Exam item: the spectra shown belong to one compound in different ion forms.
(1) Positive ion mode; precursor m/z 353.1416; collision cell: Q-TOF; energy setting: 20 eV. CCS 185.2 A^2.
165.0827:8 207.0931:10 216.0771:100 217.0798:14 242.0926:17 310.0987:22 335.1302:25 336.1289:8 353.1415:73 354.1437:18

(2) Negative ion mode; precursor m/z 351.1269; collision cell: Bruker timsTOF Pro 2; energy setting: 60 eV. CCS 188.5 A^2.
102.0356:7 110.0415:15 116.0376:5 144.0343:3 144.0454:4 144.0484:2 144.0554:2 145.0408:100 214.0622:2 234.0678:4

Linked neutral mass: 352.1343 from 353.1416 as [M+H]+; 352.1342 from 351.1269 as [M-H]-
Formula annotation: C19H17FN4O2. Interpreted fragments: from the [M-H]- precursor, 145.0408 C8H5N2O-, 116.0376 C7H4N2-, 110.0415 C6H5FN-. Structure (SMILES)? O=C(c1nc2ccccc2c(=O)[nH]1)N1CCN(c2ccccc2F)CC1.
